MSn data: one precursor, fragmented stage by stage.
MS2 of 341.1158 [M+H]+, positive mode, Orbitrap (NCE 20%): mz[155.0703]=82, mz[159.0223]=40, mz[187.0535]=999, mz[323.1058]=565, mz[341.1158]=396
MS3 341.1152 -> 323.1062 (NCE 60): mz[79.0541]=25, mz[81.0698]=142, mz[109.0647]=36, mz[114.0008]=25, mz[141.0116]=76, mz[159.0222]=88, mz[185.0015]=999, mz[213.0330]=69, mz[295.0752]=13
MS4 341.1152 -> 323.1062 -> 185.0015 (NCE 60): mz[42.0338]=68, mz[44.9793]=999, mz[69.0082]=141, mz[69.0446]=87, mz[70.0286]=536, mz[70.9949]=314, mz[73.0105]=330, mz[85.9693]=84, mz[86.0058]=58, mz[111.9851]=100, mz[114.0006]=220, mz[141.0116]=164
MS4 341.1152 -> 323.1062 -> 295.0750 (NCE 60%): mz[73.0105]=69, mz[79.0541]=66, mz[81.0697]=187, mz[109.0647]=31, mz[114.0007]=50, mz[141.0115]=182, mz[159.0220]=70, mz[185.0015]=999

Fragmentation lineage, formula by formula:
C15H21N2O5S+ -(H2O)-> C15H19N2O4S+ -(C9H14O)-> C6H5N2O3S+
C15H21N2O5S+ -(H2O)-> C15H19N2O4S+ -(C2H4)-> C13H15N2O4S+
FORMULA	C15H20N2O5S
SMILES	CCOC(=O)c1sc(NC(=O)C2CCCCC2C(=O)O)nc1C
